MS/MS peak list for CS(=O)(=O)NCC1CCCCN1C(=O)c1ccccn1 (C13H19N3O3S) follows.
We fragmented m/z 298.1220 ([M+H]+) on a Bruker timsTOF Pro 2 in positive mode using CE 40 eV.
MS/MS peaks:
[78.0339] 1000 [C5H4N+]
[81.0702] 71 [C6H9+]
[82.0652] 133 [C5H8N+]
[96.0810] 56 [C6H10N+]
[97.0886] 82 [C6H11N+]
[98.0962] 94 [C6H12N+]
[106.0288] 405 [C6H4NO+]
[135.0556] 81 [C7H7N2O+]
[146.0717] 86 [C8H8N3+]
[158.0717] 163 [C9H8N3+]
[160.0874] 94 [C9H10N3+]
[200.1187] 247 [C12H14N3+]
[201.1260] 192 [C12H15N3+]
[202.1342] 473 [C12H16N3+]
[203.1184] 502 [C12H15N2O+]
[280.1117] 107 [C13H18N3O2S+]
